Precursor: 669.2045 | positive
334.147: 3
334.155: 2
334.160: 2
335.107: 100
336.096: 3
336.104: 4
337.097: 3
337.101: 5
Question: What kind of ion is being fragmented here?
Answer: [2M+H]+
Question: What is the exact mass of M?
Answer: 334.0987
Question: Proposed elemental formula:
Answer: C16H18N2O4S
Question: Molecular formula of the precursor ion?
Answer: C32H37N4O8S2+
Question: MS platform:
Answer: Bruker timsTOF Pro 2
Question: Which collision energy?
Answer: 20 eV
Question: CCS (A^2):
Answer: 241.6
